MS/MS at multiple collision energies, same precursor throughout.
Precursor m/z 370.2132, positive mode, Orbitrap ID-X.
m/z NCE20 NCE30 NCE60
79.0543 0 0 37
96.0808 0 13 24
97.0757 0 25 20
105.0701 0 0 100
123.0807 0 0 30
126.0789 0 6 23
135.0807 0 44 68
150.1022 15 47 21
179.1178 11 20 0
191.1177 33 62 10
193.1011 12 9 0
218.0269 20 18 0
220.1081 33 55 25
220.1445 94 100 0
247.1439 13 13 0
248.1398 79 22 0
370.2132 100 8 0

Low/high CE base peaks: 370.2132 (C21H28N3O3+) / 105.0701 (C8H9+).
Q: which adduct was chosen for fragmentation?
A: [M+H]+
Q: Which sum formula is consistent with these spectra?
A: C21H27N3O3
Q: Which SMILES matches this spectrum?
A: Cc1ccc(C)c(OCC(=O)N2CCC3CCC32c2nnc(C(C)C)o2)c1
